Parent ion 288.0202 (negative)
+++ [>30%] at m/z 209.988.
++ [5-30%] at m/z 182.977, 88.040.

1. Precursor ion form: [M-H]-
2. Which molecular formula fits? C12H13Cl2NO3
3. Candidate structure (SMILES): Clc1cc(Cl)cc2c1CC(O)C2N(C)CC(=O)O
4. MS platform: Bruker timsTOF Pro 2
5. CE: 40 eV
6. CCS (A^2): 164.1
